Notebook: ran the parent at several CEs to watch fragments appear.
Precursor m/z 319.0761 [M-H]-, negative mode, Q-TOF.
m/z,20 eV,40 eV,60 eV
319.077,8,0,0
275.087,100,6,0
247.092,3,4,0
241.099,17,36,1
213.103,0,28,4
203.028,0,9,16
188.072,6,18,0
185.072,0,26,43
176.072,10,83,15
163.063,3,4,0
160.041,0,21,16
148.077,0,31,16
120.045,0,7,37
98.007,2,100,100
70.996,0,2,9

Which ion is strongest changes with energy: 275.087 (C14H15N2O2S-) at the low end, 98.007 (C4H4NS-) at the high end.
Question: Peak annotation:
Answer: 275.087 C14H15N2O2S-, 203.028 C10H7N2OS-, 188.072 C11H10NO2-, 176.072 C10H10NO2-, 160.041 C9H6NO2-, 148.077 C9H10NO-, 120.045 C7H6NO-, 98.007 C4H4NS-
Question: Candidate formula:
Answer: C15H16N2O4S
Question: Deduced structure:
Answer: Cc1csc(C2CCCCN2C(=O)c2cc(C(=O)O)co2)n1
